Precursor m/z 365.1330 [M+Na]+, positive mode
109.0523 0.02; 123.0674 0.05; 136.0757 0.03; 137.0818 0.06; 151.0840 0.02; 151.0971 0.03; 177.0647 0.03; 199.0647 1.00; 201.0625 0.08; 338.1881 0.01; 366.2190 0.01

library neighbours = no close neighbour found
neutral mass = 342.1436
candidate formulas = C16H26N2O2S2 (+0.6 ppm), C11H19ClN10O (+1.7 ppm), C14H17F3N6O (+6.4 ppm), C11H24FN4O5P (-8.9 ppm), C17H16F2N6 (+9.7 ppm); 61 CHNOPSFCl formulas within 10 ppm
formula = C16H26N2O2S2
precursor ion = C16H26N2NaO2S2+
smiles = CCC(C)(C)NC(=O)CS(=O)Cc1csc(C2CCCC2)n1
name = 2-[(2-cyclopentyl-1,3-thiazol-4-yl)methanesulfinyl]-N-(2-methylbutan-2-yl)acetamide
instrument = Bruker timsTOF Pro 2
collision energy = 40 eV
ccs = 189.2
